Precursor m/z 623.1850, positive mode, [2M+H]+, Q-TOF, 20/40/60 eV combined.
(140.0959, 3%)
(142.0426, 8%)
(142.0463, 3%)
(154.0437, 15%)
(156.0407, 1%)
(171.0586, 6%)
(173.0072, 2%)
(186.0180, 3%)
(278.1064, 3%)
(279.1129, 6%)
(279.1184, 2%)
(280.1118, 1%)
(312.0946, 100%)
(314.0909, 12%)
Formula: C12H17N5OS2
Fragments: 312.0946 C12H18N5OS2+, 171.0586 C7H11N2OS+, 142.0426 C5H8N3S+
Smiles: CC(C)(C)c1nnc(CSc2nnc(NC3CC3)s2)o1
